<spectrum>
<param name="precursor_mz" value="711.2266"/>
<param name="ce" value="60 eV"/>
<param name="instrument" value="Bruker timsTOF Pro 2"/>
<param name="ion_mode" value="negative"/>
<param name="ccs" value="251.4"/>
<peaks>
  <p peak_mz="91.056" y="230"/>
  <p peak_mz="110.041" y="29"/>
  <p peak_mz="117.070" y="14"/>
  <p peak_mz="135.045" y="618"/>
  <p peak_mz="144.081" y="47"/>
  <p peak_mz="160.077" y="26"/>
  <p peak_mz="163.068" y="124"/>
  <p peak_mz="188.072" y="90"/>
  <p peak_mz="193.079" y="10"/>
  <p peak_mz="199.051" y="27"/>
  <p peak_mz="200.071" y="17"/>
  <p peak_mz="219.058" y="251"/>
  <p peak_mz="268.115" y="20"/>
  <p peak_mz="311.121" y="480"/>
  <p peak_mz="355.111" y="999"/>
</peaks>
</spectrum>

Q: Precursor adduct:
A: [2M-H]-
Q: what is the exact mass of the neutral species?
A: 356.1172
Q: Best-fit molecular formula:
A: C19H17FN2O4
Q: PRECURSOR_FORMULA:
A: C38H33F2N4O8-
Q: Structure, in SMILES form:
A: O=C(Cc1cccc(C(=O)O)c1)NC1CCN(c2ccccc2F)C1=O
